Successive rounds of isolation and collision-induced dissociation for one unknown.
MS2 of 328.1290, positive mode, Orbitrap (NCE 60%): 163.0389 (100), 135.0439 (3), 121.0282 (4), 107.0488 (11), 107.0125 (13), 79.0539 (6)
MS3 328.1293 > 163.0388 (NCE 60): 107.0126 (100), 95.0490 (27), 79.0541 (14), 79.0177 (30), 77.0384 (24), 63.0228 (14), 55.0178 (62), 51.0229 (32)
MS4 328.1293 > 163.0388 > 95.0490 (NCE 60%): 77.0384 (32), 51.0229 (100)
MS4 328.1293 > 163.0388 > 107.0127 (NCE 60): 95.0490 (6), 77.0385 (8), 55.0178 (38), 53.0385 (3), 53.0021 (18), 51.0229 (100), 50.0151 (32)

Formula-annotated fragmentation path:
C17H18N3O4+ -(C8H11N3O)-> C9H7O3+ -(C3O2)-> C6H7O+
C17H18N3O4+ -(C8H11N3O)-> C9H7O3+ -(C3H4O)-> C6H3O2+
1. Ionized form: [M+H]+
2. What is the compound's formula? C17H17N3O4
3. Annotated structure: O=C(c1cccc2c1OCCO2)N1CCC(Oc2cnccn2)C1
